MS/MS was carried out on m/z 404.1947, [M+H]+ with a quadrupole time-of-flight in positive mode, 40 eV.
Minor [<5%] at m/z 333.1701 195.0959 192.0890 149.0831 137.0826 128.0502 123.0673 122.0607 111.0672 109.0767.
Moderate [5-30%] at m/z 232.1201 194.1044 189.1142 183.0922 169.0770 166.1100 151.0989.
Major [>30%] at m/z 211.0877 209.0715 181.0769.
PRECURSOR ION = C20H22N9O+
FRAGMENTS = 194.1044 C8H12N5O+, 166.1100 C7H12N5+, 151.0989 C7H11N4+, 123.0673 C5H7N4+
FORMULA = C20H21N9O
SMILES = Cc1c(C(=O)N2CCC(c3nnc(N)[nH]3)CC2)nnn1-c1cccc2cccnc12
